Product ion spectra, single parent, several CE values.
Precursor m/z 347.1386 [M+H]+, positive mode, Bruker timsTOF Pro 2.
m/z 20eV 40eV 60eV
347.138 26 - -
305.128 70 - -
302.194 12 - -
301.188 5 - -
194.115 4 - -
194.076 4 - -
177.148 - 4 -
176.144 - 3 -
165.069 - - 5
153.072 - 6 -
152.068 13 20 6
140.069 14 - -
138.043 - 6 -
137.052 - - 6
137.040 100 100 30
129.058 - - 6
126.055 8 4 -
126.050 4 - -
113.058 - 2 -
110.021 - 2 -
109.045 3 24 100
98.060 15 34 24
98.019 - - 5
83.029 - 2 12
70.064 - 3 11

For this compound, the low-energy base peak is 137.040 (C8H6FO+) and the high-energy base peak is 109.045 (C7H6F+).
Fragments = 305.128 C14H17F4N2O+; 152.068 C6H9F3N+; 140.069 C5H9F3N+; 137.040 C8H6FO+; 109.045 C7H6F+; 98.060 C5H8NO+; 70.064 C4H8N+
Formula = C16H18F4N2O2
Smiles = CC(=O)N1CC(NC(=O)c2cc(F)ccc2C)CCC1C(F)(F)F
